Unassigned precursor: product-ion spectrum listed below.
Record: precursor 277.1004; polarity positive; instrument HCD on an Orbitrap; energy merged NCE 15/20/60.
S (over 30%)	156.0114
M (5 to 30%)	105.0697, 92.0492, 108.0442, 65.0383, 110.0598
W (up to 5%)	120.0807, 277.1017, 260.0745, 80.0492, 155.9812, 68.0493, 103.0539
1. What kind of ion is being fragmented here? [M+H]+
2. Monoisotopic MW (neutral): 276.0932
3. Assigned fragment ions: 156.0114 C6H6NO2S+; 120.0807 C8H10N+; 105.0697 C8H9+; 92.0492 C6H6N+
4. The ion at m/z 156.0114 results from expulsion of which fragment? C8H11N
5. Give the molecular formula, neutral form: C14H16N2O2S
6. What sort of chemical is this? Benzenesulfonamides
7. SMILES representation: Nc1ccc(S(=O)(=O)NCCc2ccccc2)cc1
